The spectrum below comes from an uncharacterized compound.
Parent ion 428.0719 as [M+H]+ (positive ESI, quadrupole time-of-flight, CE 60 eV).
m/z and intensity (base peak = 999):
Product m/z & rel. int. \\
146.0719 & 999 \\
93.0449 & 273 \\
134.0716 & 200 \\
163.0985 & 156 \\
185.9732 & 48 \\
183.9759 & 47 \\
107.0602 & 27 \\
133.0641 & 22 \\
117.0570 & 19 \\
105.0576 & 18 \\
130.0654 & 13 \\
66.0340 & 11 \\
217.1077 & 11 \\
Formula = C19H18BrN5O2
Name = 1-(4-bromophenyl)-5-oxo-N-(2-{[1,2,4]triazolo[4,3-a]pyridin-3-yl}ethyl)pyrrolidine-3-carboxamide
Smiles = O=C(NCCc1nnc2ccccn12)C1CC(=O)N(c2ccc(Br)cc2)C1
